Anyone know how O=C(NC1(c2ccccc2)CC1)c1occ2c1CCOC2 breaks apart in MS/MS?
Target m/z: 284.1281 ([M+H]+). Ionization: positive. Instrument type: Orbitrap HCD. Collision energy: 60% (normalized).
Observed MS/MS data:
tall (above 30% of base peak): [121.028 [C7H5O2+] / 65.038 [C5H5+]]
medium (5-30%): [93.033 [C6H5O+] / 151.039 [C8H7O3+]]
